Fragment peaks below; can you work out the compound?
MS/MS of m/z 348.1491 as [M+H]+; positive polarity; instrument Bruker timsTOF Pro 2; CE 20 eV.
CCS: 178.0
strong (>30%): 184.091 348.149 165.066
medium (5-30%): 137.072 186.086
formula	C16H21N5O2S
smiles	Cc1nc(C)c(CC(=O)N2CCN(Cc3cscn3)CC2)c(=O)[nH]1
